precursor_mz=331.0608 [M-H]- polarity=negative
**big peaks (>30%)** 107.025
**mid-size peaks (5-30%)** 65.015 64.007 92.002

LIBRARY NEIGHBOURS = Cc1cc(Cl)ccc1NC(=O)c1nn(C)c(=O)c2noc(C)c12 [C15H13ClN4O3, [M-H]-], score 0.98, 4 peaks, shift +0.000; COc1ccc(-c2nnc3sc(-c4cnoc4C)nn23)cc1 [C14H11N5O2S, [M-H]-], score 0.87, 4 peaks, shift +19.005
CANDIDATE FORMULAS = C15H13ClN4O3 (+1.4 ppm), C10H18F2N2O4S2 (+1.4 ppm), C11H14FN4O5P (-1.5 ppm), C7H18Cl2N8OS (-6.2 ppm), C10H11ClF2N8O (-9.5 ppm); 99 CHNOPSFCl formulas within 10 ppm
FORMULA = C15H13ClN4O3
SMILES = Cc1c(Cl)cccc1NC(=O)c1nn(C)c(=O)c2noc(C)c12
INSTRUMENT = Bruker timsTOF Pro 2
COLLISION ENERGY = 40 eV
CCS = 176.6
